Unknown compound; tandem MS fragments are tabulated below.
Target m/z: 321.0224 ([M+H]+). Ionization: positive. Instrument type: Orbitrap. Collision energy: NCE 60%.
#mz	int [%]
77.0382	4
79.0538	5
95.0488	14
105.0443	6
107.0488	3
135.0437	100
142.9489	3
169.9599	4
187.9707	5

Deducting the [M+H]+ adduct from the precursor gives 321.0224 - 1.0073 = 320.0151 Da.
Elemental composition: C14H13BrN2O2, -2.9 ppm, RDBE 9.
Fragment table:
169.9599 C6H5BrN+, loss of C8H9NO2
135.0437 C8H7O2+, loss of C6H7BrN2; methylenedioxybenzyl or methoxybenzoyl
105.0443 C6H5N2+, loss of C8H9BrO2
95.0488 C6H7O+, loss of C8H7BrN2O
79.0538 C6H7+, loss of C8H7BrN2O2
77.0382 C6H5+, loss of C8H9BrN2O2; phenyl
Substructure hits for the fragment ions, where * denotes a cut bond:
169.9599 *c1ccc(Br)c(C)n1
135.0437 *C(=O)c1ccccc1OC
105.0443 *Nc1ccc(*)c(C)n1
95.0488 *Oc1ccccc1*
ID: COc1ccccc1C(=O)Nc1ccc(Br)c(C)n1  FORMULA: C14H13BrN2O2
